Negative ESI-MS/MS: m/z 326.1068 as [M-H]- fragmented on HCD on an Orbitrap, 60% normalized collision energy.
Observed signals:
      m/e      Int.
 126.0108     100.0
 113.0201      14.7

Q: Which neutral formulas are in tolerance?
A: C18H18ClN3O (+0.7 ppm), C10H19ClF5N3O (+1.2 ppm), C15H19ClFN3O2 (-2.8 ppm); 25 CHNOPSFCl formulas within 5 ppm
Q: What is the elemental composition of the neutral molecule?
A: C18H18ClN3O
Q: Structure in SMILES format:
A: Cc1cc2cc(CNC(=O)Nc3ccc(Cl)cc3)ccc2n1C
